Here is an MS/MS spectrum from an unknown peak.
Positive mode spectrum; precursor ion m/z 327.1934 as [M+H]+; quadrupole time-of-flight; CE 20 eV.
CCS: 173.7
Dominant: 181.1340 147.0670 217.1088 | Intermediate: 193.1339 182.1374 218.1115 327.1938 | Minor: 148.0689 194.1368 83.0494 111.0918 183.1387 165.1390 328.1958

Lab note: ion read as [M+H]+, so M = 327.1934 - 1.0073 = 326.1861 Da.
Candidates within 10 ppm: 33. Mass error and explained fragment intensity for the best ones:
C17H22N6O +1.9 ppm, 91%
C15H27N4O2P -3.2 ppm, 76%
C16H26N2O5 +6.0 ppm, 90%
C14H26N6OS -8.5 ppm, 76%
Formula C17H22N6O matches the most product ion signal (+1.9 ppm, 10 rings plus double bonds).
Diagnostic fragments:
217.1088 C11H13N4O+, loss of C6H10N2
193.1339 C11H17N2O+, loss of C6H6N4
181.1340 C10H17N2O+, loss of C7H6N4
147.0670 C7H7N4+, loss of C10H16N2O
Candidate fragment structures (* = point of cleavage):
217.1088 *C1OCCC1CNc1nc(C)cc(C#N)n1
193.1339 *CC1CCOC1c1c(C)nn(C)c1C
181.1340 *C1CCOC1c1c(C)nn(C)c1C
147.0670 *CNc1nc(C)cc(C#N)n1
This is 6-methyl-2-({[(2S,3R)-2-(1,3,5-trimethyl-1H-pyrazol-4-yl)oxolan-3-yl]methyl}amino)pyrimidine-4-carbonitrile (C17H22N6O): Cc1cc(C#N)nc(NCC2CCOC2c2c(C)nn(C)c2C)n1
